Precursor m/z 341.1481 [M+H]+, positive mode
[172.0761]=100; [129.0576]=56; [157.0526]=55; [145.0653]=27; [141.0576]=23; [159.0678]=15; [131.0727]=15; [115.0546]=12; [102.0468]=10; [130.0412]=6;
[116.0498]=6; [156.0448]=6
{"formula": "C17H19F3N2O2", "fragments": "172.0761 C11H10NO+, 157.0526 C10H7NO+, 129.0576 C9H7N+", "smiles": "CCN(CCC(F)(F)F)C(=O)c1cc2ccc(OC)cc2nc1C", "instrument": "Bruker timsTOF Pro 2", "collision_energy": "60 eV", "ccs": "176.0"}
